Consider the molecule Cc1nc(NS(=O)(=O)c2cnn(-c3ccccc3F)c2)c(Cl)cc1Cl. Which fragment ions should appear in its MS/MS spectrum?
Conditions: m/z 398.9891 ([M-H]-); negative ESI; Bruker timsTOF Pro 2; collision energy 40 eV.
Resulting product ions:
{"mz_array": [141.046, 161.052, 159.037, 137.999, 398.989, 173.976, 308.016, 110.042, 174.984],
 "intensity_array": [100, 93, 58, 36, 29, 20, 14, 6, 2]}
